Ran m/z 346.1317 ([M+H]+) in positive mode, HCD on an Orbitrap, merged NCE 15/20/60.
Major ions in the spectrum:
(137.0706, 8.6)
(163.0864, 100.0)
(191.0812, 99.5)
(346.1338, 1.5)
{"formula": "C18H20ClN3O2", "fragments": "191.0812 C10H11N2O2+; 163.0864 C9H11N2O+; 137.0706 C7H9N2O+", "groups": "amide, benzene ring, aryl chloride", "smiles": "CC(C(=O)NCCc1ccc(Cl)cc1)n1nc2c(cc1=O)CCC2"}
